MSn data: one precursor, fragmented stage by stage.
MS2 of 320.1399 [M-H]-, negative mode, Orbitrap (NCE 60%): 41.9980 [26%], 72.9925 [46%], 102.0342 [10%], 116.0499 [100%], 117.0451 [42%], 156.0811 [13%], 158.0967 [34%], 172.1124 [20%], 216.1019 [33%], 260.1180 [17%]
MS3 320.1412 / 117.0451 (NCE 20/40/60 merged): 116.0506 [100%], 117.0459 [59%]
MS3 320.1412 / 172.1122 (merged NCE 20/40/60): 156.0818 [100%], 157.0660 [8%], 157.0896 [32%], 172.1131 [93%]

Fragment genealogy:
C19H18N3O2-, minus C12H13NO2 gives C7H5N2-
formula	C19H19N3O2
smiles	CC(C)(C)c1ccc(C(=O)Nc2cc(-c3ccccn3)no2)cc1
name	4-TERT-BUTYL-N-[3-(PYRIDIN-2-YL)-1,2-OXAZOL-5-YL]BENZAMIDE
